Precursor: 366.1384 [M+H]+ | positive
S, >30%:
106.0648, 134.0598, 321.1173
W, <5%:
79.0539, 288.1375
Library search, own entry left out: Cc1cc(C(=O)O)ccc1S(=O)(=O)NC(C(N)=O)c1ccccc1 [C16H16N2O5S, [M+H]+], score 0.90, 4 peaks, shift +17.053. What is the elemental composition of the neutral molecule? C19H19N5OS. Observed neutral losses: CH3NO (formamide (or NH3 + CO)) to 321.1173. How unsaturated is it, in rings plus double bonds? 13. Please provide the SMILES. CCc1c(C#N)c(SC(C(N)=O)c2ccccc2)nc(N(C)C)c1C#N. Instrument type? Orbitrap ID-X. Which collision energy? 30% (normalized).
